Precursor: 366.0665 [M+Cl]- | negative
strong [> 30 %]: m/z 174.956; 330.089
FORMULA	C18H18ClNO3
SMILES	c1(C(=O)NC(CC)CO)ccccc1C(=O)c1ccc(Cl)cc1
INSTRUMENT	Orbitrap ID-X
COLLISION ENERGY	NCE 15/20/60 merged
